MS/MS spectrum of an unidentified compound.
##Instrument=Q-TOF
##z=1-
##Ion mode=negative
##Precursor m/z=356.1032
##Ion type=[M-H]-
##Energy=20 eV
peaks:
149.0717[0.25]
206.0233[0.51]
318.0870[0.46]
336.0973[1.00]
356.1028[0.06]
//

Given [M-H]-, one obtains M = 356.1032 + 1.0073 = 357.1105 Da.
Elemental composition C16H15F4N3O2 (+1.2 ppm, RDBE 9), picked from 90 formulas within 10 ppm.
The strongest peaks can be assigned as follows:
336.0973 C16H13F3N3O2-, loss of hydrogen fluoride (FH)
206.0233 C8H4F4NO-, loss of C8H10N2O
149.0717 C8H9N2O-, loss of C8H5F4NO
Everything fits Cc1c[nH]c(C2(NC(=O)c3cccc(C(F)(F)F)c3F)CCOC2)n1, a C16H15F4N3O2 molecule.
